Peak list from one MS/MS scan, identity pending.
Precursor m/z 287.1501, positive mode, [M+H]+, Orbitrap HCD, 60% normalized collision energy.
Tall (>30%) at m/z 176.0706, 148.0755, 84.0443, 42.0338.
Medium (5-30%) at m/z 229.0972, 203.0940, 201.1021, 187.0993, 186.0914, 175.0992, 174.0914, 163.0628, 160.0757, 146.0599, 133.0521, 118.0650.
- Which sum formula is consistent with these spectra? C15H18N4O2
- Moieties: amide, methoxy, benzene ring
- Give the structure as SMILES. COc1ccc2c(c1)CCCCN2C(=O)c1cn(C)nn1
- Title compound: 7-methoxy-1-(1-methyl-1H-1,2,3-triazole-4-carbonyl)-2,3,4,5-tetrahydro-1H-1-benzazepine
